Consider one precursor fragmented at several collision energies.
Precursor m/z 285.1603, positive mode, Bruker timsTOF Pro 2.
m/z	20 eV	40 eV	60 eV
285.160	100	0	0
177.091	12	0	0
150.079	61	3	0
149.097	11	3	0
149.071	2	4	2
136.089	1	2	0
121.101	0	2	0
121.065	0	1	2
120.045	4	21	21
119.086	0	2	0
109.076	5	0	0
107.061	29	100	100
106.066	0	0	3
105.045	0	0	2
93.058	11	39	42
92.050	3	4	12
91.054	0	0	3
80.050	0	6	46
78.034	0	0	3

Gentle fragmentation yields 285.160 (C17H21N2O2+) as the main ion, while stronger fragmentation makes 107.061 (C6H7N2+) the main ion.
Question: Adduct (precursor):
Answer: [M+H]+
Question: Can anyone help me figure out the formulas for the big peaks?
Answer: 177.091 C11H13O2+; 150.079 C8H10N2O+; 149.097 C10H13O+; 120.045 C7H6NO+; 107.061 C6H7N2+; 93.058 C6H7N+; 92.050 C6H6N+; 80.050 C5H6N+
Question: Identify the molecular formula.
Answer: C17H20N2O2
Question: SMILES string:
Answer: O=C(COc1c(C)cc(C)cc1C)NCc1cccnc1
